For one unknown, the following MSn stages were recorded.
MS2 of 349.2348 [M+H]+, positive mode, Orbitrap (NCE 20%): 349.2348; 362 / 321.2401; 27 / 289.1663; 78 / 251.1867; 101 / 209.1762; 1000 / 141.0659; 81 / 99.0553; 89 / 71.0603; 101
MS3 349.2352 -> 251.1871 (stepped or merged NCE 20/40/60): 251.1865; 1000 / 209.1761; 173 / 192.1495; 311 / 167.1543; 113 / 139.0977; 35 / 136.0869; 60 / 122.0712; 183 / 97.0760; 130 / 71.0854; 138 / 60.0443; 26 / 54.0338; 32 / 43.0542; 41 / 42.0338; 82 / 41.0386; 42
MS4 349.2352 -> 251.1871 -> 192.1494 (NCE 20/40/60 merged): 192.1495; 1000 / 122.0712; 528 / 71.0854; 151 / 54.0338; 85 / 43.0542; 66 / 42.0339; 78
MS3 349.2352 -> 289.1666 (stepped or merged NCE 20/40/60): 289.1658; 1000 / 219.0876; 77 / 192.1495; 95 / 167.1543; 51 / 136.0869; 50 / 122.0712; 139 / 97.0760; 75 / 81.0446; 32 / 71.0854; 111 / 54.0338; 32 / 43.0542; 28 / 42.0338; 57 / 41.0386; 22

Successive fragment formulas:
C17H29N6O2+ -(C4H6N2O)-> C13H23N4O+ -(C2H5NO)-> C11H18N3+
C17H29N6O2+ -(C2H8N2)-> C15H21N4O2+
Molecular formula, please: C17H28N6O2. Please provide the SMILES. CCCCCn1nc(C)c(C=NNC(=O)CC2NCCNC2=O)c1C.
